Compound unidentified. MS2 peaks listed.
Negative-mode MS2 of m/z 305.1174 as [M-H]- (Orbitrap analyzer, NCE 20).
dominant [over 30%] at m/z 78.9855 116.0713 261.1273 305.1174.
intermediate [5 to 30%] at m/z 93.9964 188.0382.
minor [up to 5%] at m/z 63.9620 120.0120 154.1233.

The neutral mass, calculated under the [M-H]- assumption, is 305.1174 + 1.0073 = 306.1247 Da.
Only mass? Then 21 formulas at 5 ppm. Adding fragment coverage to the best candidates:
C14H19N4O2P +0.4 ppm, 66%
C12H22N2O5S -0.9 ppm, 100%
C10H16F2N6O3 -1.7 ppm, 67%
C11H20FN4O3P -3.4 ppm, 58%
m/z 78.9855 fits CH3O2S- from C12H22N2O5S but has no sub-formula in C10H16F2N6O3.
C12H22N2O5S (-0.9 ppm, RDBE 3) gives the best fit to the product ions.
Explained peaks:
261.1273 C11H21N2O3S-, loss of carbon dioxide (CO2)
188.0382 C7H10NO3S-, loss of C5H11NO2
120.0120 C3H6NO2S-, loss of C9H15NO3
116.0713 C5H10NO2-, loss of C7H11NO3S
93.9964 CH4NO2S-, loss of C11H17NO3
78.9855 CH3O2S-, loss of C11H18N2O3
Explained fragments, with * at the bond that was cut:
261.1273 *CN(CCC)C(=O)C1CCN(S(C)(=O)=O)CC1
188.0382 *C(=O)C1CCN(S(C)(=O)=O)CC1
116.0713 *N(CCC)CC(=O)O
93.9964 *N(*)S(C)(=O)=O
Final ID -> CCCN(CC(=O)O)C(=O)C1CCN(S(C)(=O)=O)CC1 | C12H22N2O5S
